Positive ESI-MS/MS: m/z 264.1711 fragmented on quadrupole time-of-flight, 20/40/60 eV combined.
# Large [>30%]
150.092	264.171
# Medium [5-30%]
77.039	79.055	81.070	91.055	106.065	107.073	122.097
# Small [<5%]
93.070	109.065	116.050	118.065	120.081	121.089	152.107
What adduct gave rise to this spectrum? [M+H]+. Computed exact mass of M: 263.1634. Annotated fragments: 150.092 C9H12NO+, 122.097 C8H12N+, 121.089 C8H11N+, 116.050 C8H6N+, 107.073 C7H9N+, 106.065 C7H8N+, 91.055 C7H7+. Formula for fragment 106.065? C7H8N+. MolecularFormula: C14H21N3O2. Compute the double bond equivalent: 6. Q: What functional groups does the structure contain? amide; methoxy; tertiary amine; pyridine; pyrrolidine. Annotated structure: COc1nc(CN2CCC(C(N)=O)C2)c(C)cc1C. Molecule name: 1-[(6-methoxy-3,5-dimethylpyridin-2-yl)methyl]pyrrolidine-3-carboxamide.
